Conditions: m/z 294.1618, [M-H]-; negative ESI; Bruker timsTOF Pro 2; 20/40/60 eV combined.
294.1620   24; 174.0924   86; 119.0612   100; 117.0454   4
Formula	C18H21N3O
Smiles	C1CC1c1ccc(C)cc1C(=O)NC1CCCc2cn[nH]c21
